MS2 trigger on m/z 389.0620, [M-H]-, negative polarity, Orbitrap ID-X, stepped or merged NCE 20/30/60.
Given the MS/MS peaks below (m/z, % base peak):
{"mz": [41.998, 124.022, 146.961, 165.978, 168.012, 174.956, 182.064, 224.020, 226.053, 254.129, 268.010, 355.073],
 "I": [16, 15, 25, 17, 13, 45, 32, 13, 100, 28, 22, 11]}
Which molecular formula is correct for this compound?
C18H18N2O4S2
Give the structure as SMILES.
CC1(C)Cc2c(sc(NC(=S)NC(=O)c3ccccc3)c2C(=O)O)CO1
